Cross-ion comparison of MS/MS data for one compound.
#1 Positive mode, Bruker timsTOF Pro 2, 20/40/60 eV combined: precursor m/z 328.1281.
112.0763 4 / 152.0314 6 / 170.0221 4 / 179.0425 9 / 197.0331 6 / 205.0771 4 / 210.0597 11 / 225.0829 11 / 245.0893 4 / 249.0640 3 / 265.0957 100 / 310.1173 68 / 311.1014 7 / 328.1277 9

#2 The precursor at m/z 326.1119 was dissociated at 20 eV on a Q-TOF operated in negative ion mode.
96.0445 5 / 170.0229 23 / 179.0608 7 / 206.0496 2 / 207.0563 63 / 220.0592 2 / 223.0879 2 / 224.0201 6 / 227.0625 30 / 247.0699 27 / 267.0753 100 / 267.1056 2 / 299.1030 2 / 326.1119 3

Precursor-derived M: 327.1208 from 328.1281 as [M+H]+; 327.1192 from 326.1119 as [M-H]-.
FORMULA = C15H16F3N3O2
FRAGMENTS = from the [M-H]- precursor, 267.0753 C13H10F3N2O-, 227.0625 C13H8FN2O-, 224.0201 C10H3F3N2O-, 179.0608 C12H7N2-, 170.0229 C8H3F3N-
SMILES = N#Cc1cc(N2CCCC(O)(CC(N)=O)C2)ccc1C(F)(F)F
